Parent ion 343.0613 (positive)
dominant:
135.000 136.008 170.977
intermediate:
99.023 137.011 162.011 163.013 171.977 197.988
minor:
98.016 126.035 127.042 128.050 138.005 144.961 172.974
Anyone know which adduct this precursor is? [M+H]+. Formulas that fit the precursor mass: C15H16Cl2N2O3 (+0.7 ppm), C11H11FN6O4S (-1.8 ppm), C12H15N4O4PS (-3.3 ppm); 128 CHNOPSFCl formulas within 10 ppm. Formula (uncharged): C15H16Cl2N2O3. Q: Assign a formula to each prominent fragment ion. 197.988 C9H6Cl2N+; 162.011 C9H5ClN+. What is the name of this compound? 2-({[2-(3,5-dichlorophenyl)-1,3-oxazol-4-yl]methyl}(propyl)amino)acetic acid. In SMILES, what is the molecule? CCCN(CC(=O)O)Cc1coc(-c2cc(Cl)cc(Cl)c2)n1. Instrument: Bruker timsTOF Pro 2. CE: 60 eV. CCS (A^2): 181.7.
